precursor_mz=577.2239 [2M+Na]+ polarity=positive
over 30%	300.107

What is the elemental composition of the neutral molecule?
C12H15N5O3
Instrument:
Bruker timsTOF Pro 2
Collision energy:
40 eV
Collision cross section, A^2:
219.5
